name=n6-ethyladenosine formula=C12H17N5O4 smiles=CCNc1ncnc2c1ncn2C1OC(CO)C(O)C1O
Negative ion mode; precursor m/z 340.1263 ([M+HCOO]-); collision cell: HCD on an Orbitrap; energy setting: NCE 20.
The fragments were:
mass=44.998;height=0.45 mass=162.079;height=1.00 mass=294.121;height=0.04
